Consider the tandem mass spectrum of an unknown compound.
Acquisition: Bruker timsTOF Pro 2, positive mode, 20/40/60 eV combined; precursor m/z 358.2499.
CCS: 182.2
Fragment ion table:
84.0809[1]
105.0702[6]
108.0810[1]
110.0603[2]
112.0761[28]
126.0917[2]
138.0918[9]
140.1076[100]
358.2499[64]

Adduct [M+H]+ -> M = 358.2499 - 1.0073 = 357.2426 Da
Within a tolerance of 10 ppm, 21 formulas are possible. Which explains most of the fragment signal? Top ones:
C18H32FN3O3 -0.4 ppm, 100%
C19H36NO3P -1.8 ppm, 100%
C21H31N3O2 +2.8 ppm, 100%
C18H35N3O2S -6.6 ppm, 100%
C14H28FN9O +7.1 ppm, 100%
Tie-break: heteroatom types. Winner C21H31N3O2 (+2.8 ppm, RDBE 8); runner-up C18H32FN3O3 needs more element kinds.
Consistent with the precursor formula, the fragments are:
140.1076 C8H14NO+, loss of C13H18N2O
138.0918 C8H12NO+, loss of C13H20N2O
112.0761 C6H10NO+, loss of C15H22N2O
105.0702 C8H9+, loss of C13H23N3O2
Explained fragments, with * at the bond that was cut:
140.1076 *C1(N2CCOCC2)CCC1
138.0918 *C1(N2CCOCC2)CCC1
112.0761 *CNC(=O)C1(*)CCC1
105.0702 *Cc1cccc(C*)c1
Assigned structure O=C(NCc1cccc(CN2CCCC2)c1)C1(N2CCOCC2)CCC1; molecular formula C21H31N3O2.
